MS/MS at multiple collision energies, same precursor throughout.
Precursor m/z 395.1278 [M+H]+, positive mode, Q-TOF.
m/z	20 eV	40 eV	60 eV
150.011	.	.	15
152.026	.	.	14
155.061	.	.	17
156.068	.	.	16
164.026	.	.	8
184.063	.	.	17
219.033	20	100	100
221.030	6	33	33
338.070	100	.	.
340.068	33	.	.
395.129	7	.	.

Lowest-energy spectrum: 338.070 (C18H13ClN3O2+) on top. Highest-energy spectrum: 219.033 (C11H8ClN2O+) on top.
{"fragments": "338.070 C18H13ClN3O2+, 219.033 C11H8ClN2O+, 156.068 C10H8N2+, 155.061 C10H7N2+", "formula": "C21H19ClN4O2", "smiles": "c1ccc(Cl)c(-n2ncc(C(=O)Nc3ccc(C(=O)NC4CC4)cc3)c2C)c1"}
